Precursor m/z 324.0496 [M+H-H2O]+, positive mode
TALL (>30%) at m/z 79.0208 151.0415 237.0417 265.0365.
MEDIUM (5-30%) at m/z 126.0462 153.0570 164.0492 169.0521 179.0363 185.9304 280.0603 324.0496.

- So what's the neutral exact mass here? 341.0536
- Formula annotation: C17H11NO7
- Annotate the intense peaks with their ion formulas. 280.0603 C16H10NO4+; 265.0365 C15H7NO4+; 237.0417 C14H7NO3+
- Based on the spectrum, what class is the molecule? Benzenoids > Phenanthrenes and derivatives > Aristolochic acids and derivatives
- Classify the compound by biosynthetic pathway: Alkaloids / Tyrosine alkaloids
- Write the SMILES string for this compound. c12cc([N+](=O)[O-])c3c(C(=O)O)cc4c(c3c1cccc2OC)OCO4
- What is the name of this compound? Aristolochic acid
- Organism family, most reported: Aristolochiaceae
- MS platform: Orbitrap ID-X, MSn scans merged into one pseudo-MS2
- Energy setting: NCE 20/30/40/60 merged
